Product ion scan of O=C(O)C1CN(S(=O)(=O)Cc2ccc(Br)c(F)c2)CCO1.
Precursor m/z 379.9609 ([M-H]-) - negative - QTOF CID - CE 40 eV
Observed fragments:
intense (>30%) at m/z 130.051 [C5H8NO3-]; 291.946 [C9H8BrFNO2S-]; 300.005.
moderate (5-30%) at m/z 249.910; 91.982 [CH2NO2S-]; 335.974 [C11H12BrFNO3S-]; 214.949; 78.919 [Br-]; 186.955; 172.941 [C6H3BrF-]; 64.971 [HO2S-].
faint (<5%) at m/z 244.963; 186.960; 79.959 [O3S-]; 250.919 [C7H5BrFO2S-]; 104.990 [C2H3NO2S-]; 198.956.
Collision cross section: 167.5
